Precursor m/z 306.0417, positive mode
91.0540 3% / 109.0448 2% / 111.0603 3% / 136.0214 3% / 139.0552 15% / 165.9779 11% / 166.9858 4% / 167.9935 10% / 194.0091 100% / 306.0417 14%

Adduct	[M+H]+
Candidate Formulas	C15H12FNOS2 (0.0 ppm), C8H16ClNO7S (+2.7 ppm), C16H8N3O2P (-3.2 ppm), C10H12F5NS2 (+4.2 ppm), C10H7N7O3S (+4.3 ppm); 32 CHNOPSFCl formulas within 5 ppm
Formula	C15H12FNOS2
Groups	thioether, benzene ring, thiazole, aryl fluoride
Smiles	Fc1ccccc1OCCSc1nc2ccccc2s1
Instrument	Orbitrap ID-X
Collision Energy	NCE 30%
